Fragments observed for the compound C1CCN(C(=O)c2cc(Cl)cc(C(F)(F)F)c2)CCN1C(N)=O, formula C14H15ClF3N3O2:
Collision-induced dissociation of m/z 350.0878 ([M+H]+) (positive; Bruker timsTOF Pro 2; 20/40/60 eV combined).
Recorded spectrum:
350.088 10 C14H16ClF3N3O2+
333.063 50 C14H13ClF3N2O2+
307.083 11 C13H15ClF3N2O+
264.040 2 C11H10ClF3NO+
206.983 100 C8H3ClF3O+
178.988 50 C7H3ClF3+
CCS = 175.6
